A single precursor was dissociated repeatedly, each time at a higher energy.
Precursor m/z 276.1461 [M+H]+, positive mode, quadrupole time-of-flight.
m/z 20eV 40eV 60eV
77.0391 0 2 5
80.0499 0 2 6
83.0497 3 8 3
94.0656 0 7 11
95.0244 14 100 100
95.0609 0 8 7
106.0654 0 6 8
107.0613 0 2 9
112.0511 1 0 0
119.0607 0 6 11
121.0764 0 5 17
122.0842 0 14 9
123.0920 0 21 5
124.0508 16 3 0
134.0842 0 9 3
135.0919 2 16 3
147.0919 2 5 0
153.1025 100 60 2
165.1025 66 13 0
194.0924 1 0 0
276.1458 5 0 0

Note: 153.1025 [C8H13N2O+] is the top peak at low CE, replaced by 95.0244 [C4H3N2O+] once the energy is high.
1. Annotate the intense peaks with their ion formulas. 165.1025 C9H13N2O+, 153.1025 C8H13N2O+, 135.0919 C8H11N2+, 124.0508 C5H6N3O+, 123.0920 C7H11N2+, 122.0842 C7H10N2+, 121.0764 C7H9N2+, 119.0607 C7H7N2+
2. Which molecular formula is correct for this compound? C13H17N5O2
3. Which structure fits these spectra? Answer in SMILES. c1cc(C2OCCC2CNC(=O)c2cc[nH]n2)n(C)n1
